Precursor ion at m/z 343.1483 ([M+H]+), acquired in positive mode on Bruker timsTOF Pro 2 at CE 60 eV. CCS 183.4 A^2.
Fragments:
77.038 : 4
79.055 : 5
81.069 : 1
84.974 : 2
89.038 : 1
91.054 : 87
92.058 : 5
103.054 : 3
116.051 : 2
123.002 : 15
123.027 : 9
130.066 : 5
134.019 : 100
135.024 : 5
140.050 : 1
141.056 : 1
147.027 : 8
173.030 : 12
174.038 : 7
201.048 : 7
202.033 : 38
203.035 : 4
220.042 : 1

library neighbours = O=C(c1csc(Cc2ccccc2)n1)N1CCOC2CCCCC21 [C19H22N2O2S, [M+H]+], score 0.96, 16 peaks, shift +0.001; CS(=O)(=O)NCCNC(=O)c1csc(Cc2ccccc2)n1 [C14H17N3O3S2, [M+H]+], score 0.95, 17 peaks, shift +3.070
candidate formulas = C19H22N2O2S (+2.4 ppm), C16H20F2N2O4 (+5.6 ppm), C12H25ClFN4O2P (+6.6 ppm); 65 CHNOPSFCl formulas within 10 ppm
formula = C19H22N2O2S
fragments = 202.033 C11H8NOS+; 174.038 C10H8NS+; 173.030 C10H7NS+; 123.002 C5H3N2S+; 91.054 C7H7+
diagnostic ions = 91.054 = benzyl/tropylium, 77.038 = phenyl
groups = amide; benzene ring; thiazole
smiles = c1ccc(Cc2nc(C(=O)N3CCOCC4(CCC4)C3)cs2)cc1
name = 9-(2-benzyl-1,3-thiazole-4-carbonyl)-6-oxa-9-azaspiro[3.6]decane
